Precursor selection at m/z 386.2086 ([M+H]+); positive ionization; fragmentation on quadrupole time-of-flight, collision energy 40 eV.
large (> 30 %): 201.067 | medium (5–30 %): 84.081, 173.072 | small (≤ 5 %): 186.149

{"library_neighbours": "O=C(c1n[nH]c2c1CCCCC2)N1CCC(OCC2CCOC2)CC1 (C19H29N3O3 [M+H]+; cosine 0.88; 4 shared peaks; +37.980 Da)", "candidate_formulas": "C21H27N3O4 (+3.0 ppm), C16H36ClN3OS2 (+6.5 ppm), C15H32FN3O5S (-8.7 ppm), C21H30F3NS (-9.8 ppm); 60 CHNOPSFCl formulas within 10 ppm", "formula": "C21H27N3O4", "fragments": "201.067 C11H9N2O2+; 173.072 C10H9N2O+; 84.081 C5H10N+", "rdbe": "10", "groups": "amide, benzene ring, piperidine, pyrimidine", "smiles": "O=C(CCc1nc2ccccc2c(=O)[nH]1)N1CCC(OCC2CCCO2)CC1"}
